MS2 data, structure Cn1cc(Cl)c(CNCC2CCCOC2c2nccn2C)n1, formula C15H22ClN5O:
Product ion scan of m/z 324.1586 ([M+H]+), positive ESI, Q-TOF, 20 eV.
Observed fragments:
Ion m/z:
129.022 158.049 167.119 179.119 324.159
rel. int.:
3 5 71 30 100
CCS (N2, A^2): 174.7
